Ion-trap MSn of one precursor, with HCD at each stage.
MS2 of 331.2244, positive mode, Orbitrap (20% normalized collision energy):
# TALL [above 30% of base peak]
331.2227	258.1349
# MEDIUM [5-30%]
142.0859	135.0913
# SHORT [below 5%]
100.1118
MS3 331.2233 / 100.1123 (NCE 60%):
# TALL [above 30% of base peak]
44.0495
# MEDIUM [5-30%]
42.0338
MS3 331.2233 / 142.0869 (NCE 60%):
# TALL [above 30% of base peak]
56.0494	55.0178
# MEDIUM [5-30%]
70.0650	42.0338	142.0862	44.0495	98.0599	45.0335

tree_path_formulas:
C17H27N6O+, minus C11H13N5O gives C6H14N+
adduct	[M+H]+
formula	C17H26N6O
name	N-[2-(DIETHYLAMINO)ETHYL]-7-(PYRROLIDIN-1-YL)PYRAZOLO[1,5-A]PYRIMIDINE-5-CARBOXAMIDE
smiles	CCN(CC)CCNC(=O)c1cc(N2CCCC2)n2nccc2n1
